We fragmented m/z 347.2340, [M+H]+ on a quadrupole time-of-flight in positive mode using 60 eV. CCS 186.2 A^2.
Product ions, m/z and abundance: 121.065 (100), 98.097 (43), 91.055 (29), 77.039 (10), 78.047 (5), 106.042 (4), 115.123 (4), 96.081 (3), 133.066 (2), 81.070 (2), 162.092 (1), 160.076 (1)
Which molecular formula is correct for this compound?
C20H30N2O3
Moieties:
amide; methoxy; benzene ring; piperidine
Putative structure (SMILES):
COc1cccc(CC(=O)N2CCCC(CNC(=O)C(C)(C)C)C2)c1
Q: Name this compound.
N-({1-[2-(3-methoxyphenyl)acetyl]piperidin-3-yl}methyl)-2,2-dimethylpropanamide
